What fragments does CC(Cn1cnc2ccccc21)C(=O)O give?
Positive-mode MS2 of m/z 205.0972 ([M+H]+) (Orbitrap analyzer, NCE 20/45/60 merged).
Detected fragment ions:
strong (>30%): 205.0970 [C11H13N2O2+] 119.0601 [C7H7N2+]
medium (5-30%): 92.0491 45.0334 [C2H5O+]
weak (<5%): 59.0489 [C3H7O+] 131.0601 [C8H7N2+] 43.0177 [C2H3O+] 159.0915 [C10H11N2+] 137.0342
